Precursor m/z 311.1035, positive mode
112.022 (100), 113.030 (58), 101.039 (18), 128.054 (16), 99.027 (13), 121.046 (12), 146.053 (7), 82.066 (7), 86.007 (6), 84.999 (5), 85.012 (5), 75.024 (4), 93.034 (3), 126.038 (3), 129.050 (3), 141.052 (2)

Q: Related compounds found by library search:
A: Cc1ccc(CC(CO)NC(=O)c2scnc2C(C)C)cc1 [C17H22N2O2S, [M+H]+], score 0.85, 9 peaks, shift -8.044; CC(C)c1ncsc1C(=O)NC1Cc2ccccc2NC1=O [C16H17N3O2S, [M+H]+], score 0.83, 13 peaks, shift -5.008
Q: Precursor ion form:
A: [M+H]+
Q: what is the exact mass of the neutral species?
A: 310.0951
Q: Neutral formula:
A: C15H16F2N2OS
Q: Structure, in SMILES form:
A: CC(C)c1ncsc1C(=O)NC(CF)c1ccc(F)cc1
Q: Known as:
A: N-[2-fluoro-1-(4-fluorophenyl)ethyl]-4-(propan-2-yl)-1,3-thiazole-5-carboxamide
Q: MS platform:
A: Bruker timsTOF Pro 2
Q: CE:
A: 60 eV
Q: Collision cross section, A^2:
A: 174.1
